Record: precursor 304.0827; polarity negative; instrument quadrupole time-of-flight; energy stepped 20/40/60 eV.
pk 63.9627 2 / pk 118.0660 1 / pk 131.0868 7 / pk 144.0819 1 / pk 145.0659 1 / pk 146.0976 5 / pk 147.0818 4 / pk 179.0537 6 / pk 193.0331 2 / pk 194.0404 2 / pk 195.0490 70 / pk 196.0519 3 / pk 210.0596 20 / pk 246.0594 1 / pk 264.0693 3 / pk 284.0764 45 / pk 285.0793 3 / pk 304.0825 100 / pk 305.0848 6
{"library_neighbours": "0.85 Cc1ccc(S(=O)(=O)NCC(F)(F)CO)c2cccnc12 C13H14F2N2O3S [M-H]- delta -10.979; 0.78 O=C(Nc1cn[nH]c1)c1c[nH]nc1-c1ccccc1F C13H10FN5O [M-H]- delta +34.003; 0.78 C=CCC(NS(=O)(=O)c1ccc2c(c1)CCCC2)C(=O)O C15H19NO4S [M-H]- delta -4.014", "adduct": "[M-H]-", "candidate_formulas": "C7H17ClFN5O5 (-0.8 ppm), C13H17F2NO3S (+0.8 ppm), C10H19Cl2F2N3O (+8.7 ppm); 46 CHNOPSFCl formulas within 10 ppm", "formula": "C13H17F2NO3S", "neutral_losses": "FH (hydrogen fluoride) to 284.0764", "rdbe": "5", "smiles": "O=S(=O)(NCC(F)(F)CO)c1ccc2c(c1)CCCC2"}
